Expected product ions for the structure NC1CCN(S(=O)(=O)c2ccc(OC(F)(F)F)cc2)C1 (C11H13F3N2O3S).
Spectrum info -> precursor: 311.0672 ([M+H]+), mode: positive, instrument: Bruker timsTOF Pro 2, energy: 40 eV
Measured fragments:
dominant (>30%): [161.022 [C7H4F3O+],189.028,95.030,224.984 [C7H4F3O3S+]]
intermediate (5-30%): [179.033,177.017,123.036,75.023 [C6H3+]]
minor (<5%): [294.042 [C11H11F3NO3S+]]
